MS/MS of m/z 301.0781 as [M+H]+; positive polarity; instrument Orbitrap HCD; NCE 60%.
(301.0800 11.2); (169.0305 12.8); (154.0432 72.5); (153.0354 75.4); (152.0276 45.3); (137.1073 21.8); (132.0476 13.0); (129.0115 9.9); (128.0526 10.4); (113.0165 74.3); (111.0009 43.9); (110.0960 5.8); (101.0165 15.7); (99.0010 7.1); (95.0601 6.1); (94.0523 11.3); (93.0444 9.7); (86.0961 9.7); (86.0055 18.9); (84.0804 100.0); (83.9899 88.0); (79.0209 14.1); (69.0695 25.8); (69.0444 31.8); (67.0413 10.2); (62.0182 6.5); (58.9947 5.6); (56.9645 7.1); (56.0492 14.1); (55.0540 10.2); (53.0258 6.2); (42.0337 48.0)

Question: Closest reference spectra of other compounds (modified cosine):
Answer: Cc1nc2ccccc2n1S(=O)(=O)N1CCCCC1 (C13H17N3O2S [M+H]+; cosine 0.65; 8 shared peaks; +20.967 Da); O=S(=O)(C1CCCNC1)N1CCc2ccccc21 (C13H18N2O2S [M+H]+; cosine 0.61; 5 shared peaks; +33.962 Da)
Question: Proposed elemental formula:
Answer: C11H16N4O2S2
Question: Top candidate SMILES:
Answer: Cc1nn2c(S(=O)(=O)N3CCCCC3)c(C)nc2s1
Question: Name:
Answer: 1-({2,6-DIMETHYLIMIDAZO[2,1-B][1,3,4]THIADIAZOL-5-YL}SULFONYL)PIPERIDINE
